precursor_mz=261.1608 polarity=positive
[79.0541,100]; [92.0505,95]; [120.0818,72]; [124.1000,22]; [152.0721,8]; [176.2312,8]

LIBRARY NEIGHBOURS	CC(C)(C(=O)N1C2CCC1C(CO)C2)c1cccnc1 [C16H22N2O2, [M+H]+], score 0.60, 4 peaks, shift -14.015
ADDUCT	[M+H-NH3]+
NEUTRAL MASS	277.1790
CANDIDATE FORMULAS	C8H23N9S (+1.3 ppm), C13H28NO3P (-2.2 ppm), C15H23N3O2 (+3.8 ppm), C10H24ClN7 (+6.9 ppm), C12H27N3O2S (-8.4 ppm); 9 CHNOPSFCl formulas within 10 ppm
FORMULA	C15H23N3O2
SMILES	CC(C)c1ccc(C(=O)NC(C(N)=O)C(C)(C)C)cn1
INSTRUMENT	Bruker timsTOF Pro 2
COLLISION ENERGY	40 eV
CCS	164.7
